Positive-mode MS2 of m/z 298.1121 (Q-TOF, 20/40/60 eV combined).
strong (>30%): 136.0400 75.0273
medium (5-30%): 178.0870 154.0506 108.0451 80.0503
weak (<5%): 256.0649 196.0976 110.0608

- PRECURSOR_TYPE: [M+H]+
- What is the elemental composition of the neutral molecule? C14H19NO4S
- Neutral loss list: C3H6 (propene) to 256.0649
- What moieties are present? carboxylic acid, amide, thioether, benzene ring
- Structure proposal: CSC(C)C(=O)Nc1cc(C(=O)O)ccc1OC(C)C
